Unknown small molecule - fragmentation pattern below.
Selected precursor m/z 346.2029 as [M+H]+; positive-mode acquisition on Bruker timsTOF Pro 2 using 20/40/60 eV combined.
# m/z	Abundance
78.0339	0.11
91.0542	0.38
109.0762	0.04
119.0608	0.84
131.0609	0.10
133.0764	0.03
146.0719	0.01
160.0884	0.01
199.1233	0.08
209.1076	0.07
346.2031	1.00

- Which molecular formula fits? C21H23N5
- Top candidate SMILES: Cc1nn(Cc2ccccc2)c(C)c1CNCc1cnc2ccccn12
- What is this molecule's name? [(1-benzyl-3,5-dimethyl-1H-pyrazol-4-yl)methyl]({imidazo[1,2-a]pyridin-3-yl}methyl)amine
